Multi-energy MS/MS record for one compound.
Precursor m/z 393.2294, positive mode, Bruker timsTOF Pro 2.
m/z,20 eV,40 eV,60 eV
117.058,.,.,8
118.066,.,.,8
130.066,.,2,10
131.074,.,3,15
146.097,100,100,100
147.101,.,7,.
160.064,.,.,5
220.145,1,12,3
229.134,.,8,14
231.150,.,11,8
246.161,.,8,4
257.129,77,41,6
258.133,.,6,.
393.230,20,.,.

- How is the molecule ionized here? [M+H]+
- What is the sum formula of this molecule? C23H28N4O2
- Candidate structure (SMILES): CC(C(=O)Nc1ccc(N2CCCCC2)cc1C(N)=O)N1CCc2ccccc21
